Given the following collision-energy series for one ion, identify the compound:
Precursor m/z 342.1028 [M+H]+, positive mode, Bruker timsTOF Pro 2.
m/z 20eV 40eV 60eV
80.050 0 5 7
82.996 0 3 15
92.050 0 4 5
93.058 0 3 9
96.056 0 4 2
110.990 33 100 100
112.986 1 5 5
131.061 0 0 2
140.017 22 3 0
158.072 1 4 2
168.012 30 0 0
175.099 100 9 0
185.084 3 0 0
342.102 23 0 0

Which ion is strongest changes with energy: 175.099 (C9H11N4+) at the low end, 110.990 (C5H3OS+) at the high end.
Assigned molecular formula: C16H15N5O2S. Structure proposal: O=C(CNC(=O)c1ccsc1)Nc1cnn(Cc2ccncc2)c1.
